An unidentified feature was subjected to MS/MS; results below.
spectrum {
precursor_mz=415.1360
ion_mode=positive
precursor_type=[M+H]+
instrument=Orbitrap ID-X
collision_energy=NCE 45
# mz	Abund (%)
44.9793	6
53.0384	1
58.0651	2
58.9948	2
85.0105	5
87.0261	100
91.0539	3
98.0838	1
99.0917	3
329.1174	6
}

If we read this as [M+H]+, the neutral should be 415.1360 - 1.0073 = 414.1287 Da.
Accurate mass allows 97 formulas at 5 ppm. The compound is C18H26N2O5S2 (+1.0 ppm, 7 rings plus double bonds).
Peak-by-peak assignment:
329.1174 C14H21N2O5S+, loss of C4H6S
91.0539 C7H7+, loss of C11H20N2O5S2
87.0261 C4H7S+, loss of C14H20N2O5S
85.0105 C4H5S+, loss of C14H22N2O5S
44.9793 CHS+, loss of C17H26N2O5S
Explained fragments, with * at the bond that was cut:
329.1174 *N1CCCN(S(=O)(=O)c2cc(C(=O)OC)ccc2OC)CC1
87.0261 *C1CCSC1
85.0105 *C1CCSC1
Output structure COC(=O)c1ccc(OC)c(S(=O)(=O)N2CCCN(C3CCSC3)CC2)c1, formula C18H26N2O5S2.
